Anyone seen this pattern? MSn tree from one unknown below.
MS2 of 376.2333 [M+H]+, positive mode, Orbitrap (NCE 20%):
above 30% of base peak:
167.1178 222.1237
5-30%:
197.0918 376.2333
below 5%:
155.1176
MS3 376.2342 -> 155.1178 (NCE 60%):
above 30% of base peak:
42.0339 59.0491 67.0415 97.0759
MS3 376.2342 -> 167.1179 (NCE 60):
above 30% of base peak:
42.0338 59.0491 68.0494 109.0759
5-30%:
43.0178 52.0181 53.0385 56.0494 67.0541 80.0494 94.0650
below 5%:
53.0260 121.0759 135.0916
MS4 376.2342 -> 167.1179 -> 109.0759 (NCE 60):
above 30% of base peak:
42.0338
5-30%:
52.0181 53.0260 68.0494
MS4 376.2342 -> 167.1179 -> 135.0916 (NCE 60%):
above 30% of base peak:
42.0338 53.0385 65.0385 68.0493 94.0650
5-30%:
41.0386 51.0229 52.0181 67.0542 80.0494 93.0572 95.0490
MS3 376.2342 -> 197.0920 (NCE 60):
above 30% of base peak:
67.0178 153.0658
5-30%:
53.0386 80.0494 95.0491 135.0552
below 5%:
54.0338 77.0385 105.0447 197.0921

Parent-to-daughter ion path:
C19H30N5O3+ -(C11H15N3O2)-> C8H15N2O+
C19H30N5O3+ -(C10H15N3O2)-> C9H15N2O+ -(C3H6O)-> C6H9N2+
C19H30N5O3+ -(C10H15N3O2)-> C9H15N2O+ -(CH4O)-> C8H11N2+
Question: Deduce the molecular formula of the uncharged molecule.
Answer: C19H29N5O3
Question: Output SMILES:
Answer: COCCn1nc(C)c(CN(C)C(=O)c2n[nH]c3c2CC(C)OC3C)c1C
